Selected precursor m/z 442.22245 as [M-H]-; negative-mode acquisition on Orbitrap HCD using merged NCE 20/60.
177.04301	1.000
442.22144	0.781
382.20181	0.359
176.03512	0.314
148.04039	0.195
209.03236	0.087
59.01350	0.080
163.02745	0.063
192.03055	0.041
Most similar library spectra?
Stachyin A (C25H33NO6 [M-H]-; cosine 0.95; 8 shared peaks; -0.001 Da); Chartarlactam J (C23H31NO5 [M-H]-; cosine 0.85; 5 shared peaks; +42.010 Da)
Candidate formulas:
C20H33F4NO5 (+0.5 ppm), C25H33NO6 (-2.4 ppm), C23H32F3NO4 (+3.1 ppm), C16H35F2N7OS2 (-3.5 ppm), C19H37ClF2N3O2P (+3.9 ppm); 47 CHNOPSFCl formulas within 5 ppm
State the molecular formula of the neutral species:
C25H33NO6
Write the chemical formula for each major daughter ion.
382.20181 C23H28NO4-; 177.04301 C9H7NO3-; 176.03512 C9H6NO3-; 148.04039 C8H6NO2-; 59.01350 C2H3O2-
Please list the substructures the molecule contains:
ester, lactam, phenol, alcohol, benzene ring
Compound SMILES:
CC(=O)OC1C(O)CC2(C)C(CCC(C)C23Cc2c(O)cc4c(c2O3)CNC4=O)C1(C)C
Name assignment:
Chartarlactam K
From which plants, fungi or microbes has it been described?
Stachybotrys chartarum
